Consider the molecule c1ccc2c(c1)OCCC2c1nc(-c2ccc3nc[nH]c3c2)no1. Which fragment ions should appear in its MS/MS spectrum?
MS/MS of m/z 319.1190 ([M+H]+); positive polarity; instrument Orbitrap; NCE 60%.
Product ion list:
105.044 3
105.070 6 C8H9+
117.045 2 C7H5N2+
118.052 18 C7H6N2+
132.056 2
133.065 2 C9H9O+
144.056 100
150.042 3
158.059 2 C8H6N4+
159.067 14 C8H7N4+
160.051 27
